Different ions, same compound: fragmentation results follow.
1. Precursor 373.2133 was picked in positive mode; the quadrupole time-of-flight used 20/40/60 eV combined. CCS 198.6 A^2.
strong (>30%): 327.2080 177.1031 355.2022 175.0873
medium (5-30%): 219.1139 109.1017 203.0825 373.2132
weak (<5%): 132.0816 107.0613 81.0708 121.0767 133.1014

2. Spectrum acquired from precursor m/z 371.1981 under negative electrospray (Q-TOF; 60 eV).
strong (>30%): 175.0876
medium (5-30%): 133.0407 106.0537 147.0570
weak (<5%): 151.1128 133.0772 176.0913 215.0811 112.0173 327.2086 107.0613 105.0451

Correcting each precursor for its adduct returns 372.2060 from 373.2133 as [M+H]+, 372.2054 from 371.1981 as [M-H]-.
- Candidate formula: C21H28N2O4
- Assigned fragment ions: from the [M-H]- precursor, 175.0876 C10H11N2O-; 151.1128 C10H15O-; 147.0570 C8H7N2O-; 133.0407 C7H5N2O-; 106.0537 C6H6N2-
- Any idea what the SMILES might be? CC(CC(=O)O)(C(=O)Nc1ccc(N2CCCC2=O)cc1)C1CCCCC1
